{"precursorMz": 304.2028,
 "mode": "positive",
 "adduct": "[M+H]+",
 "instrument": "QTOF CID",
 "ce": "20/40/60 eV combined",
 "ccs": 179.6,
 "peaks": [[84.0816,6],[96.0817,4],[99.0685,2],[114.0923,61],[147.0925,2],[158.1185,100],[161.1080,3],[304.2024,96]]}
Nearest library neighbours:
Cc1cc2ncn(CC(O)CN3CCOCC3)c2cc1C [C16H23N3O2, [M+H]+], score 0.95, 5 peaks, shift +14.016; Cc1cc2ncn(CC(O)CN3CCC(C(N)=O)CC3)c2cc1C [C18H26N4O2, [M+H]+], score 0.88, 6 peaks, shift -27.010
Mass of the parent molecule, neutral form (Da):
303.1947
Which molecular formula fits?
C17H25N3O2
Anyone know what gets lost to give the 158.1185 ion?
C9H10N2
Give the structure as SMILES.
Cc1cc2ncn(CC(O)CN3CCOC(C)C3)c2cc1C
Name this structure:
1-(5,6-dimethyl-1H-1,3-benzodiazol-1-yl)-3-(2-methylmorpholin-4-yl)propan-2-ol
